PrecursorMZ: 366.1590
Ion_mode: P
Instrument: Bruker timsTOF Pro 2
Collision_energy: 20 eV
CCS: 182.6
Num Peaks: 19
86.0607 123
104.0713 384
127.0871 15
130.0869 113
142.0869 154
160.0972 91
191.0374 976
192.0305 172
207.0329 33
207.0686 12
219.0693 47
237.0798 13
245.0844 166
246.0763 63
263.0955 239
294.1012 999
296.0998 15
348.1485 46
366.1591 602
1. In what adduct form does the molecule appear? [M+H]+
2. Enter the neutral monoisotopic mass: 365.1506
3. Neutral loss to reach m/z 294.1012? C4H8O
4. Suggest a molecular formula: C18H24ClN3O3
5. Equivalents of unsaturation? 8
6. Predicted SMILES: CN(C)C(=O)COCC1CN(c2c(Cl)cccc2C#N)CC(C)(C)O1
